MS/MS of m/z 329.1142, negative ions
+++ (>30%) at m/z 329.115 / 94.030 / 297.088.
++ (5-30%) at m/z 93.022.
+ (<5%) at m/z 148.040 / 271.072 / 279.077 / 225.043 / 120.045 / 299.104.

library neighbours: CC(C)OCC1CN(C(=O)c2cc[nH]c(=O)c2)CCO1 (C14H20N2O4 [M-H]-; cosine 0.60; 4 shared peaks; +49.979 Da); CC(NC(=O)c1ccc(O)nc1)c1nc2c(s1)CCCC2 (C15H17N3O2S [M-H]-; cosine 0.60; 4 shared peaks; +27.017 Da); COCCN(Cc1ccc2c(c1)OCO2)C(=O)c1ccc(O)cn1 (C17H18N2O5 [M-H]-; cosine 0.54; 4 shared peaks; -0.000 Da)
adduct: [M-H]-
neutral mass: 330.1216
formula: C17H18N2O5
rdbe: 10
smiles: COCCN(Cc1ccc2c(c1)OCO2)C(=O)c1cc(O)ccn1
instrument: Bruker timsTOF Pro 2
collision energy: stepped 20/40/60 eV
ccs: 183.7
